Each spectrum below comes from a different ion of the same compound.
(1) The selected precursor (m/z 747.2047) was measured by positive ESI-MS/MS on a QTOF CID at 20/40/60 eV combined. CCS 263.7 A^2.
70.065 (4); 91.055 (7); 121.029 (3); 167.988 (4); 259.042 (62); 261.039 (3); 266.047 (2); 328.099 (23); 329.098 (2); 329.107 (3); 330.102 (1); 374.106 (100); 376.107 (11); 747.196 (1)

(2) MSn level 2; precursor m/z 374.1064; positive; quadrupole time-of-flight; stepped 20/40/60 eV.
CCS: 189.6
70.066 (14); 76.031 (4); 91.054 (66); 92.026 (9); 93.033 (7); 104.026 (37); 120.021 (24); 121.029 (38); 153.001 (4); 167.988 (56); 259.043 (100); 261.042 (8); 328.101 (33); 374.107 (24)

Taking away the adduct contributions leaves 373.0987 from 747.2047 as [2M+H]+; 373.0991 from 374.1064 as [M+H]+.
FORMULA	C19H19NO5S
FRAGMENTS	from the [2M+H]+ precursor, 374.106 C19H20NO5S+, 328.099 C18H18NO3S+, 259.042 C14H11O3S+, 91.055 C7H7+, 70.065 C4H8N+
SMILES	O=C(O)C1CCCN1C(=O)c1ccc(S(=O)(=O)Cc2ccccc2)cc1
NAME	(2R)-1-(4-phenylmethanesulfonylbenzoyl)pyrrolidine-2-carboxylic acid
